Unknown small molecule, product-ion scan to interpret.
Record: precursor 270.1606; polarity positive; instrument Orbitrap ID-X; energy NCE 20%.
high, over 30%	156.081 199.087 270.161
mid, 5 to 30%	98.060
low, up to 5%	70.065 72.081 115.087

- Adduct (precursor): [M+H]+
- What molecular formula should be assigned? C16H19N3O
- Tentative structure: O=C(NCCc1ccc2ncccc2c1)N1CCCC1
